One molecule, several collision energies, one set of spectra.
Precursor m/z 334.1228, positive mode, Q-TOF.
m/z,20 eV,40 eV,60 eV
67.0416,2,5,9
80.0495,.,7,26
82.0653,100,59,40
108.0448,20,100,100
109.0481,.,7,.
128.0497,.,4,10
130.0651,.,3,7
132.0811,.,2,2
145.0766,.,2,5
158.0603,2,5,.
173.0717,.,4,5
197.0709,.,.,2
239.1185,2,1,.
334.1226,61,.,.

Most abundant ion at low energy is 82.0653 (C5H8N+); at high energy it is 108.0448 (C6H6NO+).
ADDUCT: [M+H]+
FRAGMENTS: 128.0497 C9H6N+, 108.0448 C6H6NO+, 82.0653 C5H8N+, 80.0495 C5H6N+
FORMULA: C16H19N3O3S
SMILES: Cn1cccc1C(=O)Nc1cccc2c1CCN(S(C)(=O)=O)C2
NAME: N-(2-methanesulfonyl-1,2,3,4-tetrahydroisoquinolin-5-yl)-1-methyl-1H-pyrrole-2-carboxamide
